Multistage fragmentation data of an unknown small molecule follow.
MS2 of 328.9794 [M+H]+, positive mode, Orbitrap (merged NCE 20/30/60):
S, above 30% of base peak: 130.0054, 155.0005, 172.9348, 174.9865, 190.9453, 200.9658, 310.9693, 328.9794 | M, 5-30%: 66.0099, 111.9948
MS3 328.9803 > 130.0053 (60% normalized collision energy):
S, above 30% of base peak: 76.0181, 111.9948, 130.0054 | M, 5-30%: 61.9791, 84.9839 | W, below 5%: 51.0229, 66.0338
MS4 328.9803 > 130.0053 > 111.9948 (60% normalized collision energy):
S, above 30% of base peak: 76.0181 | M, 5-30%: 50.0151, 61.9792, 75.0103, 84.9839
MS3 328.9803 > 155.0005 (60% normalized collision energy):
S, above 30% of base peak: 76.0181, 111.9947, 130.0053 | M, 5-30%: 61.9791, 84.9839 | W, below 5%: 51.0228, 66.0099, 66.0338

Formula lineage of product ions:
C11H11BrClN4O+ -(C5H7BrN2)-> C6H4ClN2O+
formula	C11H10BrClN4O
smiles	CCn1ncc(Br)c1C(=O)Nc1ccc(Cl)cn1
